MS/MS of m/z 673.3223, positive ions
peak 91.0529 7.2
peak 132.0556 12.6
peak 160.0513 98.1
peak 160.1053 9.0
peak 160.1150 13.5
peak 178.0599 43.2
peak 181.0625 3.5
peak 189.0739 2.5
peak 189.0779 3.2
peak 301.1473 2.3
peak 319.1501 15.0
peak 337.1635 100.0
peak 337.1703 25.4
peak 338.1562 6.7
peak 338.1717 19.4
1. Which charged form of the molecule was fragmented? [2M+H]+
2. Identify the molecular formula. C19H20N4O2
3. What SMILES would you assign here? Cc1nc2c(C(=O)N3CCC(CO)(c4ccccc4)C3)ccnc2[nH]1
4. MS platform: Bruker timsTOF Pro 2
5. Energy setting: 60 eV
6. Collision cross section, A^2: 257.7
